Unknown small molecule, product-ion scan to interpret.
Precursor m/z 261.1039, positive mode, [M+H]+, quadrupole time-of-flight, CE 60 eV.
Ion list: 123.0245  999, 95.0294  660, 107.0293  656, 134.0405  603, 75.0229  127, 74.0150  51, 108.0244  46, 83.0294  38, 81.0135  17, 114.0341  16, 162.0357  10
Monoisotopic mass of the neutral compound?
260.0961
Elemental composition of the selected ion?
C14H14FN2O2+
Assign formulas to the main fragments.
134.0405 C8H5FN+, 95.0294 C6H4F+, 75.0229 C6H3+, 74.0150 C6H2+
Composition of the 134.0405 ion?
C8H5FN+
Which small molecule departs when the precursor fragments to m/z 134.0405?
C6H9NO2
What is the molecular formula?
C14H13FN2O2
What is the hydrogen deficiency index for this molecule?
9
Functional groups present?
amide; benzene ring; aryl fluoride
What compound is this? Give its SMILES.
CC1CN(C(=O)c2ncoc2-c2ccccc2F)C1
